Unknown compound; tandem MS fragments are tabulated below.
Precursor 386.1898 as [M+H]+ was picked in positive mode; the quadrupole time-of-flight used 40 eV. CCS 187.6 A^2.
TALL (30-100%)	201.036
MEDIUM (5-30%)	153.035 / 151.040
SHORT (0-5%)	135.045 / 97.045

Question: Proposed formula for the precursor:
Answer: C18H26F2N3O4+
Question: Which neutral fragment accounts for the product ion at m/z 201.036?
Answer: C9H19N3O
Question: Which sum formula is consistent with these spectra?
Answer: C18H25F2N3O4
Question: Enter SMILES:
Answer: CN1CCN(C(=O)CCN(C)Cc2cc3c(cc2OC(F)F)OCO3)CC1
